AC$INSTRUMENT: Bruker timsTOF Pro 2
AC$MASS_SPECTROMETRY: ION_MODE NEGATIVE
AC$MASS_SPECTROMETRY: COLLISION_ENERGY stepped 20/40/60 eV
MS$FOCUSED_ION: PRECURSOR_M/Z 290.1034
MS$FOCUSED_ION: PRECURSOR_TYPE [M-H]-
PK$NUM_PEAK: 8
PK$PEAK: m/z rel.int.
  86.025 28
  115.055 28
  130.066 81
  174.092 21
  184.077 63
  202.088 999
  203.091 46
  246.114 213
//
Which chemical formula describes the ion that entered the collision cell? C15H16NO5-. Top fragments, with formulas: 246.114 C14H16NO3-; 202.088 C12H12NO2-; 184.077 C12H10NO-; 130.066 C9H8N-. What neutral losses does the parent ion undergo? CO2 (carbon dioxide) to 246.114. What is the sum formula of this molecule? C15H17NO5. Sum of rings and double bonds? 8. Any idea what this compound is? 1-(1,4-dioxane-2-amido)-2,3-dihydro-1H-indene-1-carboxylic acid. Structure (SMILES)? OC(=O)C1(NC(=O)C2COCCO2)CCc2ccccc21.
